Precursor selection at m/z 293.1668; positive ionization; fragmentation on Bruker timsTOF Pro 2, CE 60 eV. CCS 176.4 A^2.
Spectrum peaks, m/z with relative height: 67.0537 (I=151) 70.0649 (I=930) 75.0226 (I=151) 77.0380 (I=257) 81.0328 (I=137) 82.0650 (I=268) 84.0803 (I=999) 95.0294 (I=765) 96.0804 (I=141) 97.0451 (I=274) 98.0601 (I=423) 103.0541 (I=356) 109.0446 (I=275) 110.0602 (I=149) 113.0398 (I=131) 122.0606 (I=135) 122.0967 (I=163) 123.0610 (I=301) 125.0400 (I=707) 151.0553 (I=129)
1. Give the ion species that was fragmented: [M+H]+
2. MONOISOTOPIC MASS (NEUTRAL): 292.1587
3. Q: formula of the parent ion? C16H22FN2O2+
4. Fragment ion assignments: 95.0294 C6H4F+; 84.0803 C5H10N+; 70.0649 C4H8N+
5. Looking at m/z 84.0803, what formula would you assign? C5H10N+
6. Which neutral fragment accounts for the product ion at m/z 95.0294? C10H18N2O2
7. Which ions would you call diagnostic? 109.0446 = fluorobenzyl; 84.0803 = tetrahydropyridinium (piperidine type); 77.0380 = phenyl
8. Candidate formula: C16H21FN2O2
9. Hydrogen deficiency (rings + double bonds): 7
10. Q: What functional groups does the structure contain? amide; primary amine; benzene ring; piperidine; aryl fluoride
11. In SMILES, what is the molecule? NC1CC(C(=O)N2CCC(Oc3cccc(F)c3)CC2)C1
